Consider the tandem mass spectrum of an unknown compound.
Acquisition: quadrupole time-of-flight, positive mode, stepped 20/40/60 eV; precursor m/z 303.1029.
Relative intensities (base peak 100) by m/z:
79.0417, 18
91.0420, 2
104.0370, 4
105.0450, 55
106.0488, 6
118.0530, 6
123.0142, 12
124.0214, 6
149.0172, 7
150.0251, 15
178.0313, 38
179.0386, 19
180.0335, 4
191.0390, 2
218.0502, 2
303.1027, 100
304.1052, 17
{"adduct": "[M+H]+", "neutral_mass": "302.0950", "precursor_ion": "C13H15N6OS+", "fragments": "180.0335 C6H6N5S+; 105.0450 C6H5N2+; 79.0417 C5H5N+", "formula": "C13H14N6OS", "rdbe": "10", "groups": "thioether, pyridine", "name": "3-[3-({[5-(propan-2-yl)-1,2,4-oxadiazol-3-yl]methyl}sulfanyl)-1H-1,2,4-triazol-5-yl]pyridine", "smiles": "CC(C)c1nc(CSc2n[nH]c(-c3cccnc3)n2)no1"}
